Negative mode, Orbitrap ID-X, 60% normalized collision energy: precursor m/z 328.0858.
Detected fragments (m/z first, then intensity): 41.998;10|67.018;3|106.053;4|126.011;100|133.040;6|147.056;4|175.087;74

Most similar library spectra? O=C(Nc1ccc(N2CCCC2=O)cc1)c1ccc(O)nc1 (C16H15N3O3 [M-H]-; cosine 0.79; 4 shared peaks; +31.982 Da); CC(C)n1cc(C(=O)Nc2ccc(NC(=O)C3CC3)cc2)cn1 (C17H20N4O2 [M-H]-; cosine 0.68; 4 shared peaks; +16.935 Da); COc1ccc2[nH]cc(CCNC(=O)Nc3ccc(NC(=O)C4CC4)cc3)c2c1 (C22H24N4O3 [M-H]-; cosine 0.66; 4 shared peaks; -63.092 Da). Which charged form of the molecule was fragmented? [M-H]-. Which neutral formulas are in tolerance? C17H16ClN3O2 (-0.1 ppm), C9H17ClF5N3O2 (+0.4 ppm), C12H13F2N5O4 (-1.5 ppm), C9H20ClN5O4S (+1.9 ppm); 28 CHNOPSFCl formulas within 5 ppm. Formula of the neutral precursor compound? C17H16ClN3O2. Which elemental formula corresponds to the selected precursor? C17H15ClN3O2-. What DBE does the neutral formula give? 11. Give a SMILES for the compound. O=C(Nc1ccc(Cl)cc1)Nc1ccc(N2CCCC2=O)cc1.
